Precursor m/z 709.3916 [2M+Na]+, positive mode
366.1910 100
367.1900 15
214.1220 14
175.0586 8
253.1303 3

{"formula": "C18H25N5O2", "smiles": "c1ccccc1C1CCN(C(=O)NCc2ncnn2CC)CC1CO", "name": "(3R,4R)-N-[(1-ethyl-1H-1,2,4-triazol-5-yl)methyl]-3-(hydroxymethyl)-4-phenylpiperidine-1-carboxamide", "instrument": "Bruker timsTOF Pro 2", "collision_energy": "60 eV", "ccs": "264.6"}
